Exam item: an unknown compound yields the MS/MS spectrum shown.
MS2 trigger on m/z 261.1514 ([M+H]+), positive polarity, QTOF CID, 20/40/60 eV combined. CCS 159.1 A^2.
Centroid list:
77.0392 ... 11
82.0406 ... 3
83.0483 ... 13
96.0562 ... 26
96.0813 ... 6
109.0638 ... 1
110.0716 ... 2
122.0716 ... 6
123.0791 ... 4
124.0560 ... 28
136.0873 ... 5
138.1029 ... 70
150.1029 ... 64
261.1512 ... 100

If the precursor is [M+H]+, then M = 261.1514 - 1.0073 = 260.1441 Da.
Entry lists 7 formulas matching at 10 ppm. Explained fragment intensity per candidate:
C14H17FN4 +1.5 ppm, 94%
C11H18F2N4O -2.9 ppm, 94%
C9H20N6OS +8.4 ppm, 82%
Rather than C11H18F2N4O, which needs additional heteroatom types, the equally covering C14H17FN4 is selected (+1.5 ppm, RDBE 8).
Explaining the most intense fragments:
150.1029 C8H12N3+, loss of C6H6FN
138.1029 C7H12N3+, loss of C7H6FN
124.0560 C7H7FN+, loss of C7H11N3
122.0716 C6H8N3+, loss of C8H10FN
96.0562 C4H6N3+, loss of C10H12FN
83.0483 C3H5N3+, loss of C11H13FN
77.0392 C6H5+, loss of C8H13FN4; phenyl
Fragment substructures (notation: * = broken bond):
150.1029 *Cc1nnc2n1CCCCC2
138.1029 *c1nnc2n1CCCCC2
124.0560 *CNc1ccccc1F
77.0392 *c1ccccc1*
Name: 2-fluoro-N-({5H,6H,7H,8H,9H-[1,2,4]triazolo[4,3-a]azepin-3-yl}methyl)aniline; Formula: C14H17FN4; SMILES: Fc1ccccc1NCc1nnc2n1CCCCC2
